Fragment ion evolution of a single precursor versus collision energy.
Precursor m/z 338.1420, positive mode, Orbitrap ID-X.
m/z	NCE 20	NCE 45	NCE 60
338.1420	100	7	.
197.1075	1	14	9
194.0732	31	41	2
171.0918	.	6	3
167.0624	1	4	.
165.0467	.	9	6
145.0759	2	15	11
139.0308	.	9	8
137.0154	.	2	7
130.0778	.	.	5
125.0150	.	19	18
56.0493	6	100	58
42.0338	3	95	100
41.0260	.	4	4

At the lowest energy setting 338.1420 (C20H21ClN3+) is the base peak; at the highest, 42.0338 (C2H4N+) is.
Identify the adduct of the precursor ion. [M+H]+
Which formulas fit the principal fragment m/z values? 197.1075 C13H13N2+; 194.0732 C11H13ClN+; 145.0759 C9H9N2+; 125.0150 C7H6Cl+; 56.0493 C3H6N+; 42.0338 C2H4N+
Chemical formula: C20H20ClN3
Into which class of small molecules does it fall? Benzenoids > Benzene and substituted derivatives > Diphenylmethanes
Identify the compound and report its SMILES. Clc1ccc(C2(c3ccc(-c4cn[nH]c4)cc3)CCNCC2)cc1
